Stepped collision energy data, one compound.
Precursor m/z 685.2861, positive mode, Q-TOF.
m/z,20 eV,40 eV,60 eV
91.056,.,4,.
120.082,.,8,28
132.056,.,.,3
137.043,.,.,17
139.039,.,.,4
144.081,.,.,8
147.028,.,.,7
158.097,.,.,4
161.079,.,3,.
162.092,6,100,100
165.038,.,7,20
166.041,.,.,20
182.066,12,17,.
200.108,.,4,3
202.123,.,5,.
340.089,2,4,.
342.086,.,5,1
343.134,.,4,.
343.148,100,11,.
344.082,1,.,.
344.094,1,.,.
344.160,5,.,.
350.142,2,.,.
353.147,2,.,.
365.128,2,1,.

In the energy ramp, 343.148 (C19H23N2O2S+) starts as the base peak and 162.092 (C10H12NO+) ends as it.
- Adduct: [2M+H]+
- Top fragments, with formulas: 343.148 C19H23N2O2S+; 165.038 C9H9OS+; 162.092 C10H12NO+; 137.043 C8H9S+; 120.082 C8H10N+
- Which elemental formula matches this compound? C19H22N2O2S
- SMILES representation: CC(=O)Nc1cccc(C(C)NC(=O)C2CC2c2ccc(C)s2)c1
